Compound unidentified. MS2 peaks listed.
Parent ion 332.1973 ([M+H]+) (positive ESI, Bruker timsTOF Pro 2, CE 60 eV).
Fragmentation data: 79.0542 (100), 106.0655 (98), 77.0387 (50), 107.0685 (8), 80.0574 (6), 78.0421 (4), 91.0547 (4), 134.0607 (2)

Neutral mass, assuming [M+H]+: 332.1973 - 1.0073 = 331.1900 Da.
Formula: C18H25N3O3, +1.3 ppm, RDBE 8 (one of 24 candidates at 10 ppm).
Diagnostic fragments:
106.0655 C7H8N+, loss of C11H18N2O3
91.0547 C7H7+, loss of C11H19N3O3
79.0542 C6H7+, loss of C12H19N3O3
77.0387 C6H5+, loss of C12H21N3O3
Rough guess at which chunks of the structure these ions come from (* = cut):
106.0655 *c1cccc(CC)n1
Formula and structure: C18H25N3O3; C1CN(C(=O)c2cccc(CC)n2)CCC1C1CCC(C(N)=O)O1
